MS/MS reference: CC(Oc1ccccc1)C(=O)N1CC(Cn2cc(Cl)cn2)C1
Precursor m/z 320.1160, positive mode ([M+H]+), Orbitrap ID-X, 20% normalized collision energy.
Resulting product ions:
strong (>30%): 320.116 [C16H19ClN3O2+]
medium (5-30%): 141.021 [C6H6ClN2+] 218.118 [C13H16NO2+] 227.082
weak (<5%): 70.065 [C4H8N+] 121.065 [C8H9O+] 172.063 [C7H11ClN3+] 173.048 198.079 [C9H13ClN3+]
